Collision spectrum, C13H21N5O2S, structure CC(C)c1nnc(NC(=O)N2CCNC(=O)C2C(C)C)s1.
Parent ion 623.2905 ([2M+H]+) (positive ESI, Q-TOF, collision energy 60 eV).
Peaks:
141.1029:100[C7H13N2O+] 170.0390:36[C6H8N3OS+] 115.1230:35[C6H15N2+] 144.0597:35[C5H10N3S+] 284.1544:8[C12H22N5OS+] 125.1081:6[C7H13N2+] 98.0973:5[C6H12N+] 71.0598:5[C3H7N2+]
Collision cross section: 244.7
